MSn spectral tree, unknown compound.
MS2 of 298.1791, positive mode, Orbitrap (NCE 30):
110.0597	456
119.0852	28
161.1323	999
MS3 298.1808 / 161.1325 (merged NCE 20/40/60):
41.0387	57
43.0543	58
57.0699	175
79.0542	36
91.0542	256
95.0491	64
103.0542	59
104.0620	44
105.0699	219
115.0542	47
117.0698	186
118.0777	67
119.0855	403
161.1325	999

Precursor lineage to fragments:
C19H24NO2+, minus C7H7NO2 gives C12H17+
adduct: [M+H]+
formula: C19H23NO2
smiles: c1(CC(C)C)ccc(C(C)C(=O)OCc2ccccn2)cc1
name: ibuprofen piconol
